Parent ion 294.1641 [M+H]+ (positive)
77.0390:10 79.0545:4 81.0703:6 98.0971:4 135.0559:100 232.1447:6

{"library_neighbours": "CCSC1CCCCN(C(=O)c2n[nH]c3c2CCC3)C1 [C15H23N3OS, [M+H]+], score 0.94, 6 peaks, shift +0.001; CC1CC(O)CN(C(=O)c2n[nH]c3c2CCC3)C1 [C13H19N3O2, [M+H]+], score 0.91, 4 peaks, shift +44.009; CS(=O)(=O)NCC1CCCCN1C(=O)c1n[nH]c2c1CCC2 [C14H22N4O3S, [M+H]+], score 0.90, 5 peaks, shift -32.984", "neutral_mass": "293.1562", "candidate_formulas": "C15H23N3OS (+2.2 ppm), C14H25ClFNO2 (+3.5 ppm), C14H28ClNOS (-4.1 ppm), C13H25FNO3P (+4.1 ppm), C16H24NO2P (+8.0 ppm); 18 CHNOPSFCl formulas within 10 ppm", "formula": "C15H23N3OS", "fragments": "232.1447 C13H18N3O+, 135.0559 C7H7N2O+, 98.0971 C6H12N+, 81.0703 C6H9+, 79.0545 C6H7+, 77.0390 C6H5+", "smiles": "CCSC1CCCCN(C(=O)c2cc(C3CC3)[nH]n2)C1", "instrument": "Bruker timsTOF Pro 2", "collision_energy": "40 eV", "ccs": "170.1"}
